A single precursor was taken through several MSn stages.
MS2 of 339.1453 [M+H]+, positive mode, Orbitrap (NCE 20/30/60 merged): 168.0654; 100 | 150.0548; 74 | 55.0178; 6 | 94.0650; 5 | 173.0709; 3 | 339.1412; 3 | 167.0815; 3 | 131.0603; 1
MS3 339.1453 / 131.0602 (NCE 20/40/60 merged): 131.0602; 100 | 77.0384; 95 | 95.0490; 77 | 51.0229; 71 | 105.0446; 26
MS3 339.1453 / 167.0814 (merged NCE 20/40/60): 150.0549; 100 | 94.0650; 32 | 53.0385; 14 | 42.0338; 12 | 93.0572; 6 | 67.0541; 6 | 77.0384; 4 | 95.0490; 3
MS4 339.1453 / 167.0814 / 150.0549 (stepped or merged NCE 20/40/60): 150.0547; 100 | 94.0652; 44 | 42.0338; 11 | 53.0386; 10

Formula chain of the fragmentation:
C18H19N4O3+, minus C10H12N2O3 gives C8H7N2+
C18H19N4O3+, minus C10H8N2O gives C8H11N2O2+, minus H3N gives C8H8NO2+
{"formula": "C18H18N4O3", "name": "EiM08-38895", "smiles": "Cc1cc(C)c(C(=O)NCCc2nc(-c3ccccc3)no2)c(=O)[nH]1"}
